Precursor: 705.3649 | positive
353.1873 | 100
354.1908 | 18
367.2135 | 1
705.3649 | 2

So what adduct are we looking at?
[2M+H]+
Neutral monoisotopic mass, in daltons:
352.1787
What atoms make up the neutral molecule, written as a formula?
C21H24N2O3
Which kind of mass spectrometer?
Bruker timsTOF Pro 2
Energy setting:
20 eV
CCS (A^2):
258.1
